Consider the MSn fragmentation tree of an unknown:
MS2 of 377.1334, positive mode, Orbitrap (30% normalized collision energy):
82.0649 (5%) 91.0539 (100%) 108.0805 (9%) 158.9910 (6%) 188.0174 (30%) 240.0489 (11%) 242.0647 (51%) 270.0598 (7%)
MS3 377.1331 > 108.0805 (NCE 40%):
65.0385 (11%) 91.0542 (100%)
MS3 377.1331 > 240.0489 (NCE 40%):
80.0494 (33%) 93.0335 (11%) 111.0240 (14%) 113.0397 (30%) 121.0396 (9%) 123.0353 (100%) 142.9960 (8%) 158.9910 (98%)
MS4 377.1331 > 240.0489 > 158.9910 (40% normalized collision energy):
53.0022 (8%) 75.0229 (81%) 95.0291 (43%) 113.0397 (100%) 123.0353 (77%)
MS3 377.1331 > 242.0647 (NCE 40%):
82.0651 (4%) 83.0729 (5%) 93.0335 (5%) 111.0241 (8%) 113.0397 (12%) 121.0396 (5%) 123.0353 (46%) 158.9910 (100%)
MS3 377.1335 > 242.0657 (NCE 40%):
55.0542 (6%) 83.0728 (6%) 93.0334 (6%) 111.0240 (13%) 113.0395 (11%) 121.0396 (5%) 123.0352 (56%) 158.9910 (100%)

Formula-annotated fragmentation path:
C19H22FN2O3S+ -(C12H12FNO3S)-> C7H10N+
C19H22FN2O3S+ -(C8H11NO)-> C11H11FNO2S+ -(C5H7N)-> C6H4FO2S+
C19H22FN2O3S+ -(C8H9NO)-> C11H13FNO2S+
C19H22FN2O3S+ -(C8H9NO)-> C11H13FNO2S+
So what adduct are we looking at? [M+H]+
Molecular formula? C19H21FN2O3S
Best-matching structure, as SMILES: O=C(NCc1ccccc1)C1CCN(S(=O)(=O)c2ccccc2F)CC1
